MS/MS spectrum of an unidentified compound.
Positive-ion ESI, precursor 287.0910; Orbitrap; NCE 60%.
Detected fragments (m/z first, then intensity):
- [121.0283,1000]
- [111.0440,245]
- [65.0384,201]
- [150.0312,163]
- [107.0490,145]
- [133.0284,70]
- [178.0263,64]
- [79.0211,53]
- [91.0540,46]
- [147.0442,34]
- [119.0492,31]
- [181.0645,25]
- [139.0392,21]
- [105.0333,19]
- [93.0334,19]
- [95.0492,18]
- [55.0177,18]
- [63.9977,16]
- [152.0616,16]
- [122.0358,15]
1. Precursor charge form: [M+H]+
2. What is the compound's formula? C16H14O5
3. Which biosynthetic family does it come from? Shikimates and Phenylpropanoids / Flavonoids
4. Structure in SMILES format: COc1c(C=CC(=O)c2ccc(O)cc2)ccc(O)c1O
5. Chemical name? Licochalcone B
